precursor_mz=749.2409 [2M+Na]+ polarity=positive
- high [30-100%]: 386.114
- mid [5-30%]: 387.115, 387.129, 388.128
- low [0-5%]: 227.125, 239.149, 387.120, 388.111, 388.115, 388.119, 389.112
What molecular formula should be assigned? C17H21N3O4S
Instrument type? Bruker timsTOF Pro 2
Collision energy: 40 eV
CCS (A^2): 278.2
